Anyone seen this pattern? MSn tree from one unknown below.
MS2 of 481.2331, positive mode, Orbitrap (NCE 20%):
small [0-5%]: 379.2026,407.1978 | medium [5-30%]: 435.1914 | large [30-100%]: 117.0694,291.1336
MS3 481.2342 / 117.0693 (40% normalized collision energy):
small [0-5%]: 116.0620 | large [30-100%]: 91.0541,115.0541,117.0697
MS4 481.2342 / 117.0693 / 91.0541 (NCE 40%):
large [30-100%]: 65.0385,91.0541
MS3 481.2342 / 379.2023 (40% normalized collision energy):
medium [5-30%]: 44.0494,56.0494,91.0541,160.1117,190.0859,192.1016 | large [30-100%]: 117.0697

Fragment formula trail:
C27H33N2O6+, minus C18H24N2O6 gives C9H9+, minus C2H2 gives C7H7+
C27H33N2O6+, minus C4H6O3 gives C23H27N2O3+
Q: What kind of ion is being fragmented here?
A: [M+H-H2O]+
Q: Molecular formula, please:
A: C27H34N2O7
Q: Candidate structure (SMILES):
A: CCOC(=O)C(CCc1ccccc1)NC(C)C(=O)N1Cc2cc(OC)c(OC)cc2CC1C(=O)O
Q: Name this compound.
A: Moexipril
